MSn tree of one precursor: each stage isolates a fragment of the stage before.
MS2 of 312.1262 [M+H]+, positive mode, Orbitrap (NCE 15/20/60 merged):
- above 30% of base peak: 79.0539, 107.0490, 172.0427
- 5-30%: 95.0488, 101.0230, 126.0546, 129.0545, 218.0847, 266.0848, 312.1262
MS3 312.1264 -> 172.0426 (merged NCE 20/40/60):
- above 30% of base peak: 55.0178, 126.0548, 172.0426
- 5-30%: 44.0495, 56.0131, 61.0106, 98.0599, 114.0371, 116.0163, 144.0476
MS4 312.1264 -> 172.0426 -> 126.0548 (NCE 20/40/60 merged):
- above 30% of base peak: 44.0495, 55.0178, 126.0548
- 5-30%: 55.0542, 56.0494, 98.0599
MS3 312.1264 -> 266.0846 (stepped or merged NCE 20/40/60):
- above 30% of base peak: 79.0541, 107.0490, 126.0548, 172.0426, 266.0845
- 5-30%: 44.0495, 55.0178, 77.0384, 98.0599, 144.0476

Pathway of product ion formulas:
C15H22NO4S+ -(C8H12O2)-> C7H10NO2S+ -(CH2S)-> C6H8NO2+
C15H22NO4S+ -(C2H6O)-> C13H16NO3S+
{"formula": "C15H21NO4S", "smiles": "CCOC(=O)CCC(=O)N1CCSC(c2ccco2)CC1"}
